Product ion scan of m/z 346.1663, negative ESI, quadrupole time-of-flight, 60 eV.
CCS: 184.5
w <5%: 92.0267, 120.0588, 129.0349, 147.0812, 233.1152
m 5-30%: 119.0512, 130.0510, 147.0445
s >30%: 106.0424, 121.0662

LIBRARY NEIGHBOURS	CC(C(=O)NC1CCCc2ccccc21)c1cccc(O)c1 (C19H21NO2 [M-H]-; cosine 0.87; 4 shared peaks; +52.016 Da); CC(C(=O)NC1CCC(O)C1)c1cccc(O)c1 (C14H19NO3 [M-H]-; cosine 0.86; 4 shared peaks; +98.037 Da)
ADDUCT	[M-H]-
NEUTRAL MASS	347.1733
FORMULA	C19H25NO5
SMILES	c1c(CCC(=O)N2CCOCC2C(=O)O)cccc1OC1CCCC1
NAME	4-{3-[3-(cyclopentyloxy)phenyl]propanoyl}morpholine-3-carboxylic acid
